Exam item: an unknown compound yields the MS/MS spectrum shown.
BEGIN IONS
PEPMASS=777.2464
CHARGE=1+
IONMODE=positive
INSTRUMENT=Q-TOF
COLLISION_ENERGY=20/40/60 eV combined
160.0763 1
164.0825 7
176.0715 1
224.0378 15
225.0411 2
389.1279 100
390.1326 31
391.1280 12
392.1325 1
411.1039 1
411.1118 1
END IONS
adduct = [2M+H]+
formula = C18H20N4O4S
rdbe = 11
groups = lactam, sulfonamide, benzene ring, pyrimidine
smiles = Cn1cnc2c(c1=O)CCN(S(=O)(=O)c1ccc(N3CCCC3=O)cc1)C2
